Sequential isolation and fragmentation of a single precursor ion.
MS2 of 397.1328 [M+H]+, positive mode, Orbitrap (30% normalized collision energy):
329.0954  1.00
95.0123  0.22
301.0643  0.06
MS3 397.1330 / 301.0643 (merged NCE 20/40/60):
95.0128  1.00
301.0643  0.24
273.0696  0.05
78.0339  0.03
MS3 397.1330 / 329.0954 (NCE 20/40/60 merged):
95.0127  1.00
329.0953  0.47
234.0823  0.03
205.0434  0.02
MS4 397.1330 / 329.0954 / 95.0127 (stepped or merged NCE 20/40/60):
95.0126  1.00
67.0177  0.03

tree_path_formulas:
C20H21N4O3S+, minus C5H8N2 gives C15H13N2O3S+
C20H21N4O3S+, minus C3H4N2 gives C17H17N2O3S+, minus C12H14N2OS gives C5H3O2+
Formula: C20H20N4O3S
Smiles: CCOc1ccc2nc(N(CCCn3ccnc3)C(=O)c3ccco3)sc2c1
